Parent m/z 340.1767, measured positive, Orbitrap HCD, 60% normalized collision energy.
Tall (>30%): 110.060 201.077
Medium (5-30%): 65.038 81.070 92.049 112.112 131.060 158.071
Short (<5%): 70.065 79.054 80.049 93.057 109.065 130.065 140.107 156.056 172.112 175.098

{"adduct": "[M+H]+", "neutral_mass": "339.1695", "precursor_ion": "C18H22N5O2+", "fragments": "201.077 C10H9N4O+, 158.071 C9H8N3+, 140.107 C8H14NO+, 112.112 C7H14N+, 110.060 C6H8NO+, 92.049 C6H6N+, 81.070 C6H9+, 65.038 C5H5+", "formula": "C18H21N5O2", "rdbe": "11", "groups": "imide; urea; pyridine; pyrazole", "smiles": "CN1C(=O)N(c2ccnn2Cc2ccccn2)C(=O)C12CCCCC2"}
